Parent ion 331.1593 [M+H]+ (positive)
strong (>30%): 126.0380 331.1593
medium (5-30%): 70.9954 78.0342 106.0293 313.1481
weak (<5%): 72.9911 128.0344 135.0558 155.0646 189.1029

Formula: C17H22N4OS
Fragments: 313.1481 C17H21N4S+, 189.1029 C11H13N2O+, 126.0380 C6H8NS+, 106.0293 C6H4NO+, 78.0342 C5H4N+
Neutral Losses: H2O (water) to 313.1481
Rdbe: 9
Smiles: CCc1nc(CNC2CCN(C(=O)c3ccncc3)CC2)cs1
Instrument: Bruker timsTOF Pro 2
Collision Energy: 20/40/60 eV combined
Ccs: 175.7
